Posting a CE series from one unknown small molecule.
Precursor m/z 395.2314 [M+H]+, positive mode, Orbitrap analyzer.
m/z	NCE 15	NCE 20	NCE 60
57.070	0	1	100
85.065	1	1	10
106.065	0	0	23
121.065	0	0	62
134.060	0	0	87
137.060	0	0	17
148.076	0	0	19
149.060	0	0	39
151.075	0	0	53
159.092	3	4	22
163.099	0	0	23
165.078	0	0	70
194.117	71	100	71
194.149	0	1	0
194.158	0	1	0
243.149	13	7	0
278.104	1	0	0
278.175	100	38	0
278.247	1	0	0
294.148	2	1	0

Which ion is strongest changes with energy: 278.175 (C16H24NO3+) at the low end, 57.070 (C4H9+) at the high end.
Write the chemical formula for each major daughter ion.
278.175 C16H24NO3+, 243.149 C15H19N2O+, 194.117 C11H16NO2+, 163.099 C10H13NO+, 159.092 C10H11N2+, 151.075 C9H11O2+, 149.060 C9H9O2+, 137.060 C8H9O2+
Elemental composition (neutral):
C24H30N2O3
What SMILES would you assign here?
CCOc1ccc(C(CNC(=O)CC(C)C)c2c[nH]c3ccccc23)cc1OC
